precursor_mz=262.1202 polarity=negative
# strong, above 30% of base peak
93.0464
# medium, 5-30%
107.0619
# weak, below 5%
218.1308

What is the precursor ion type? [M-H]-. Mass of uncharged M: 263.1270. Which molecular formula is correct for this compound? C13H17N3O3. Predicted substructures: carboxylic acid; amide; piperidine. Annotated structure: Cc1nccnc1C(=O)N1CCCCC1CC(=O)O. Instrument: Bruker timsTOF Pro 2. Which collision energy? 40 eV. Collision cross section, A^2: 162.2.
